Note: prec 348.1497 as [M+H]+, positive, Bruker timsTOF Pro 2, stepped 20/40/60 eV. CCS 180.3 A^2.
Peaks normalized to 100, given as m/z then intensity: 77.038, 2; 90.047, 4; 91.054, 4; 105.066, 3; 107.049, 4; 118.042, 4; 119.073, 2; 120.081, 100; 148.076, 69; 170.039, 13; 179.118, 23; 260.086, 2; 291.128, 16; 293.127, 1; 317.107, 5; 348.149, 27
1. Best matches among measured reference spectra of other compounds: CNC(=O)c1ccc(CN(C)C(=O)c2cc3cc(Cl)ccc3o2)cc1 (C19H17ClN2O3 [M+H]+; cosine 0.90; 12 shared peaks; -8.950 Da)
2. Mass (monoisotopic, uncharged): 347.1416
3. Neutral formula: C16H21N5O2S
4. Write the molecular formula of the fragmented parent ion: C16H22N5O2S+
5. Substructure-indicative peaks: 91.054 = benzyl/tropylium, 77.038 = phenyl
6. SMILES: c1cc(CN(C)C(=O)Nc2nnc(C(C)C)s2)ccc1C(=O)NC
